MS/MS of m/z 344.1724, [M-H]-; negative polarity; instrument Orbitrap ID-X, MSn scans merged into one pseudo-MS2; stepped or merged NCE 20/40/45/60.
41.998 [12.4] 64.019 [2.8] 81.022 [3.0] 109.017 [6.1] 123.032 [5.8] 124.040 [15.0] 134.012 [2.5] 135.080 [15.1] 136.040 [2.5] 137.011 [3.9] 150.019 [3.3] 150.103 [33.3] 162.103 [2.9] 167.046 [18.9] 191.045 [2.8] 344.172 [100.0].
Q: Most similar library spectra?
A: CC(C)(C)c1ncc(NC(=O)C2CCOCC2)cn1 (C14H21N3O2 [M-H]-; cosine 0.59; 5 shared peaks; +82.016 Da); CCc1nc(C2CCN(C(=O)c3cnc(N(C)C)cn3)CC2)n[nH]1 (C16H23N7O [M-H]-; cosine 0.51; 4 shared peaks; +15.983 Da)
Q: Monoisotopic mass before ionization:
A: 345.1801
Q: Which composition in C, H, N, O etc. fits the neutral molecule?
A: C17H23N5O3
Q: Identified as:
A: 3-[4-(5-ETHYL-4H-1,2,4-TRIAZOL-3-YL)PIPERIDINE-1-CARBONYL]-2,6-DIMETHOXYPYRIDINE
Q: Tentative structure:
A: CCc1nc(C2CCN(C(=O)c3ccc(OC)nc3OC)CC2)n[nH]1
